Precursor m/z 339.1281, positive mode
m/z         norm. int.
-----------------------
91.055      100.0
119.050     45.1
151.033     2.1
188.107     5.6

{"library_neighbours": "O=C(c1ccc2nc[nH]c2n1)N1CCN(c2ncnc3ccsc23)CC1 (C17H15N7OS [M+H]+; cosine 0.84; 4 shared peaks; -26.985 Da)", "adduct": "[M+H]+", "formula": "C18H18N4OS", "smiles": "c1ccc2nc(N3CCN(C(=O)c4cccc(C)c4)CC3)sc2n1", "instrument": "Bruker timsTOF Pro 2", "collision_energy": "60 eV", "ccs": "188.2"}
